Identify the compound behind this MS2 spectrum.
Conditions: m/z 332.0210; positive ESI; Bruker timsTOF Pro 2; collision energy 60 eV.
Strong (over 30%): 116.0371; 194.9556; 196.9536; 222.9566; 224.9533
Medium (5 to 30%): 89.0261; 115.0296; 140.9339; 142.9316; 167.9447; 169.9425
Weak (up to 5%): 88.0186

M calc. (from [M+H]+): 332.0210 - 1.0073 = 331.0137 Da
Elemental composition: C12H12BrF2N3O, +1.6 ppm, RDBE 7.
Subformula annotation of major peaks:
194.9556 C7H4BrN2+, loss of C5H9F2NO
116.0371 C7H4N2+, loss of C5H9BrF2NO
115.0296 C7H3N2+, loss of C5H10BrF2NO
It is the C12H12BrF2N3O compound drawn as CCN(CC(F)F)C(=O)c1cc(Br)cc2[nH]cnc12.
